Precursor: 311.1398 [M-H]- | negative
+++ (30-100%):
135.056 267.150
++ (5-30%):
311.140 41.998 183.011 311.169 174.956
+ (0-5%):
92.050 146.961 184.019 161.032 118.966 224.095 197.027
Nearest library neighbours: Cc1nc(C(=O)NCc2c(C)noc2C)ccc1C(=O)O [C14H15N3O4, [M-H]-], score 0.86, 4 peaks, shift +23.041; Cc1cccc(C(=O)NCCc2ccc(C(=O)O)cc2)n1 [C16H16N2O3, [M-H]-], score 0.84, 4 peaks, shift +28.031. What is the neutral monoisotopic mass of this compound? 312.1474. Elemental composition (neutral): C18H20N2O3. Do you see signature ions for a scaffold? 41.998 = cyanate. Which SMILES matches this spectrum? c1(CNC(=O)c2cc(C(=O)O)cnc2C)ccc(C(C)C)cc1. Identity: 6-methyl-5-({[4-(propan-2-yl)phenyl]methyl}carbamoyl)pyridine-3-carboxylic acid. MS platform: Orbitrap ID-X. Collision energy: NCE 20/30/45/60 merged.
